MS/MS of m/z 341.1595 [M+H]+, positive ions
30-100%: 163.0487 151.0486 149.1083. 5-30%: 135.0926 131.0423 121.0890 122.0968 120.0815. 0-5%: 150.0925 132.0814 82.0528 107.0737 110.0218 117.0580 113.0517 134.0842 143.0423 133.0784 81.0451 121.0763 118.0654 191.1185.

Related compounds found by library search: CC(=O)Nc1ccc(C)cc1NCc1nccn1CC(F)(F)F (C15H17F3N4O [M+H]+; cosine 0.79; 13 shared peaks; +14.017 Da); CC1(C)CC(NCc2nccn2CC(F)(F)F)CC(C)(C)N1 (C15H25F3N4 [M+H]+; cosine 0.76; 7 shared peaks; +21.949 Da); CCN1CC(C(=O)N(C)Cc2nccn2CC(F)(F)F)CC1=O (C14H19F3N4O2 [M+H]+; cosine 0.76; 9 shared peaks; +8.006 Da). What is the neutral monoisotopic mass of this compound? 340.1511. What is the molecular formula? C16H19F3N4O. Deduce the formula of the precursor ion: C16H20F3N4O+. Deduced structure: CC(=O)Nc1c(C)ccc(NCc2nccn2CC(F)(F)F)c1C. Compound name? N-[2,6-dimethyl-3-({[1-(2,2,2-trifluoroethyl)-1H-imidazol-2-yl]methyl}amino)phenyl]acetamide. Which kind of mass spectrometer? Bruker timsTOF Pro 2. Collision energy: 60 eV. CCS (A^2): 168.7.
